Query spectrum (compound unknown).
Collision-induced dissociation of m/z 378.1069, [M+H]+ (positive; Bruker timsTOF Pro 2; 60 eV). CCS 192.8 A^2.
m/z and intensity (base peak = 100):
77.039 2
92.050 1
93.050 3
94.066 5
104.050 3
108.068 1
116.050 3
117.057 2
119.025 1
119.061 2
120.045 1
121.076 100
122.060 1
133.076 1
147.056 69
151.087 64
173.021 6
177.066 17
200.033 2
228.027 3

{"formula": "C18H14F3N3O3", "groups": "amide, benzene ring, pyridine, indole, trifluoromethyl", "smiles": "FC(F)(F)Oc1cccc2[nH]c(C(=O)Nc3cnc4c(c3)COCC4)cc12"}
